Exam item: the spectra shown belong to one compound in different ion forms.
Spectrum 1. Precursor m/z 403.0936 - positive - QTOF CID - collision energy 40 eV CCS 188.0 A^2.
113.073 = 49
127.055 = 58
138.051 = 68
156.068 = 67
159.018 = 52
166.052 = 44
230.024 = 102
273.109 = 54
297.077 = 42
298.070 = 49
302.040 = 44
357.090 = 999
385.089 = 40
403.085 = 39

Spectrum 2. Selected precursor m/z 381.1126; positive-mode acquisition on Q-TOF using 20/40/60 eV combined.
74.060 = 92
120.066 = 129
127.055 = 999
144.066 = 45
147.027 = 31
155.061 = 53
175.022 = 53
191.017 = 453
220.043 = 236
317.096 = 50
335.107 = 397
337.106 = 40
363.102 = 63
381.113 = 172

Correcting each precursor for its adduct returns 380.1044 from 403.0936 as [M+Na]+; 380.1053 from 381.1126 as [M+H]+.
- Which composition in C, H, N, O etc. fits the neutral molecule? C17H20N2O6S
- Which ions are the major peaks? from the [M+H]+ precursor, 335.107 C16H19N2O4S+; 220.043 C11H10NO2S+; 191.017 C10H7O2S+; 127.055 C10H7+; 120.066 C4H10NO3+
- SMILES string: O=C(CCNS(=O)(=O)c1ccc2ccccc2c1)NCC(C)(O)C(=O)O
- Compound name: 2-hydroxy-2-methyl-3-[3-(naphthalene-2-sulfonamido)propanamido]propanoic acid
